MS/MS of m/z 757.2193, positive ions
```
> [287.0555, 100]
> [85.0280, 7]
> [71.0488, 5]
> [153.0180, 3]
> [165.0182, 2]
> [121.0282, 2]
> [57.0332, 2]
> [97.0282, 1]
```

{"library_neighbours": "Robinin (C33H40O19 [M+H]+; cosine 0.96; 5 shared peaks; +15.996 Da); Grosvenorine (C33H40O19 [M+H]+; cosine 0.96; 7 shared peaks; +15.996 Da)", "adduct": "[M+H]+", "formula": "C33H40O20", "fragments": "287.0555 C15H11O6+, 85.0280 C4H5O2+, 71.0488 C4H7O+", "rdbe": "14", "np_class": "Shikimates and Phenylpropanoids / Flavonoids / Flavonols", "groups": "phenol, alcohol, glycoside, benzene ring", "name": "Kaempferol 3-O-neohesperidoside 7-O-glucoside", "smiles": "CC1OC(OC2C(Oc3c(-c4ccc(O)cc4)oc4cc(OC5OC(CO)C(O)C(O)C5O)cc(O)c4c3=O)OC(CO)C(O)C2O)C(O)C(O)C1O", "reported_from": "Blackstonia perfoliata, Allium ursinum and others", "instrument": "Orbitrap ID-X", "collision_energy": "60% (normalized)"}
